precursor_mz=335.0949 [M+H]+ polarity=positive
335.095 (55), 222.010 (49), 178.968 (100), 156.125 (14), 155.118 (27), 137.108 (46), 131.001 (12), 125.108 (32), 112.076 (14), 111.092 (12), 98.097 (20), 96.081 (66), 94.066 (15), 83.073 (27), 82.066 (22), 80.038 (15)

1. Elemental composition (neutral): C12H19ClN4O3S
2. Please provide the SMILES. C1CN(S(=O)(=O)c2c(Cl)cnn2C)C2CN(C)CCC2O1
3. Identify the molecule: 4-chloro-1-methyl-5-({6-methyl-octahydro-2H-pyrido[4,3-b][1,4]oxazin-4-yl}sulfonyl)-1H-pyrazole
4. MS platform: Bruker timsTOF Pro 2
5. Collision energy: 40 eV
6. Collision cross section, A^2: 173.1
